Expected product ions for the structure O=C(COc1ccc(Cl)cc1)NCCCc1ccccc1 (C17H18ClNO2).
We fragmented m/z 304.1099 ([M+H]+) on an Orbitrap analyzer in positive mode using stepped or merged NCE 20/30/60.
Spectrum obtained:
M/Z	abundance	Ion
304.1097	100	C17H19ClNO2+
148.1115	10	C10H14N+
141.0096	34	C7H6ClO+
139.0053	13
136.1116	24	C9H14N+
131.0850	9
117.0694	23	C9H9+
113.0148	15	C6H6Cl+
105.0694	17	C8H9+
91.0538	41	C7H7+
73.0517	32	C3H7NO+
44.0492	21	C2H6N+
